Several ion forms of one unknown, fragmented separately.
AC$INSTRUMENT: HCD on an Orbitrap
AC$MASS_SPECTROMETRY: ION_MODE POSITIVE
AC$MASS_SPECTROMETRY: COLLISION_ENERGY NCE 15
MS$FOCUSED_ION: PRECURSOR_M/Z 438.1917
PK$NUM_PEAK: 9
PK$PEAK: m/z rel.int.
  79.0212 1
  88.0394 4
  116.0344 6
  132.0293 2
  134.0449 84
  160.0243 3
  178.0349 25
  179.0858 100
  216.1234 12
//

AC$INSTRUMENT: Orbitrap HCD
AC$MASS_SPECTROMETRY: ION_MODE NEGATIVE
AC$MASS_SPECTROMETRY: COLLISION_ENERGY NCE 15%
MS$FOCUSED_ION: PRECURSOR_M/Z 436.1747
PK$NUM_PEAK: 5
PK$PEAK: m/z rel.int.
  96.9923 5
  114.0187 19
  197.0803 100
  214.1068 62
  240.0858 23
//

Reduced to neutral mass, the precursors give 437.1844 from 438.1917 as [M+H]+, 437.1820 from 436.1747 as [M-H]-.
1. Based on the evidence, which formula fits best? C25H27NO6
2. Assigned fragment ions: from the [M-H]- precursor, 240.0858 C11H14NO5-; 214.1068 C10H16NO4-; 197.0803 C10H13O4-; 114.0187 C4H4NO3-; 96.9923 C4HO3-
3. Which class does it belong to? Amino acids, peptides, and analogues
4. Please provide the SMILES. N(C(=O)OCC1c2ccccc2-c2ccccc21)C(CC(=O)OC1CCCCC1)C(=O)O
5. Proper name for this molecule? Fmoc-Asp(OcHex)-OH
